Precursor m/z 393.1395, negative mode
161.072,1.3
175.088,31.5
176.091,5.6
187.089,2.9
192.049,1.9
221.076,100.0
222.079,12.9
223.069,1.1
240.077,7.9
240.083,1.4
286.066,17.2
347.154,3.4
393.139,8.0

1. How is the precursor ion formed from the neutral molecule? [M-H]-
2. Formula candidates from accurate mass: C15H21F3N4O5 (+0.9 ppm), C21H22N4O2S (+1.1 ppm), C17H27FO7S (+1.6 ppm), C17H28Cl2F4O (+3.7 ppm), C14H22F3N6O2P (-6.6 ppm); 143 CHNOPSFCl formulas within 10 ppm
3. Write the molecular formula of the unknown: C21H22N4O2S
4. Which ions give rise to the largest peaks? 347.154 C20H19N4O2-; 286.066 C14H12N3O2S-; 240.077 C13H10N3O2-; 221.076 C11H13N2OS-; 175.088 C10H11N2O-
5. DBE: 13
6. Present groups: amide, thioether, benzene ring, pyridine, imidazole
7. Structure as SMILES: C(=O)(Cc1cn2cccc(C)c2n1)N1CSCC1C(=O)Nc1cccc(C)c1
8. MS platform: Bruker timsTOF Pro 2
9. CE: 20 eV
10. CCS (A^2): 195.2
